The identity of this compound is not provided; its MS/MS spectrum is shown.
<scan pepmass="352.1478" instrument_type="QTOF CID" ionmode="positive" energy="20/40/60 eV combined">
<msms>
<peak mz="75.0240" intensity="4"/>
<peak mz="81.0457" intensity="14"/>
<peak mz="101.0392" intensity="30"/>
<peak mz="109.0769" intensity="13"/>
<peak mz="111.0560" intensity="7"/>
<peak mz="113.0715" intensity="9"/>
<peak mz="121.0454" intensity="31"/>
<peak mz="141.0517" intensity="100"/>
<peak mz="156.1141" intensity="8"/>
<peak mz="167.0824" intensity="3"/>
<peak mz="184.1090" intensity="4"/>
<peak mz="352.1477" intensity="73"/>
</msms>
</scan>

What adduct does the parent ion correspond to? [M+H]+
State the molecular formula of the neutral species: C17H19F2N3O3
Structure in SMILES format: CCc1noc(COC2CN(C(=O)C(C)c3c(F)cccc3F)C2)n1
